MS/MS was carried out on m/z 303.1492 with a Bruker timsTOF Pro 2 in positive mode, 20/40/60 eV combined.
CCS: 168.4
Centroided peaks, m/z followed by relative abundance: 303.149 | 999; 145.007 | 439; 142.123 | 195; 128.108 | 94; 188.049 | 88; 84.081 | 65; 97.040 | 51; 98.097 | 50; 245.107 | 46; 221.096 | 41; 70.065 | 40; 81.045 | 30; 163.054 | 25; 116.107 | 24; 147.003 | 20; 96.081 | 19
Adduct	[M+H]+
Formula	C12H22N4O3S
Fragments	188.049 C6H10N3O2S+; 145.007 C4H5N2O2S+; 142.123 C8H16NO+; 128.108 C7H14NO+; 84.081 C5H10N+
Rdbe	4
Groups	tertiary amine; sulfonamide; morpholine; pyrazole
Smiles	CC1CN(CCNS(=O)(=O)c2cnn(C)c2)CC(C)O1
